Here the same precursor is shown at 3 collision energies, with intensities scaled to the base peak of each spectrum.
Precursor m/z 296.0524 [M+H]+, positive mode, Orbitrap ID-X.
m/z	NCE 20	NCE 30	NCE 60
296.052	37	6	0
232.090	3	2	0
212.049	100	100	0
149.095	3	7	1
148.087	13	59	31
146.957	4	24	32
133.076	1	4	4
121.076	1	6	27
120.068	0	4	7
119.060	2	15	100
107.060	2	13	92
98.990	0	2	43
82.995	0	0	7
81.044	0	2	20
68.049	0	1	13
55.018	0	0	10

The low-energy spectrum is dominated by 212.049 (C8H10N3O2S+), the high-energy spectrum by 119.060 (C7H7N2+).
Question: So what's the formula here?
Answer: C12H13N3O2S2
Question: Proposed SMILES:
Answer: O=S(=O)(c1cccs1)N1CCC(c2cnccn2)C1
